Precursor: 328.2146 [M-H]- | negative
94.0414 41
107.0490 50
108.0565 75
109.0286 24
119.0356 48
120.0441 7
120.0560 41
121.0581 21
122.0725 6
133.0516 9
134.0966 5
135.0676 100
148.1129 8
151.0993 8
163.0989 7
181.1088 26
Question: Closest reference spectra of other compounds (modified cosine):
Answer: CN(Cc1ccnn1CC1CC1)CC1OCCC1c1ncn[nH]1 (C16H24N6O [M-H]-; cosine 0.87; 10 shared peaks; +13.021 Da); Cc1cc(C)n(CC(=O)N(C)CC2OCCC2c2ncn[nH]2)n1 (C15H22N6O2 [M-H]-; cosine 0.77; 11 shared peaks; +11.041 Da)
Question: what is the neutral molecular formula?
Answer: C18H27N5O
Question: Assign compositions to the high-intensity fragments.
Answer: 135.0676 C6H7N4-; 108.0565 C5H6N3-; 107.0490 C7H7O-
Question: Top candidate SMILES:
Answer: CN(Cc1ccc(C(C)C)nc1C)CC1OCCC1c1ncn[nH]1
Question: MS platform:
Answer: Bruker timsTOF Pro 2
Question: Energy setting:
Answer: 60 eV
Question: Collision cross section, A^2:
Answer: 188.5
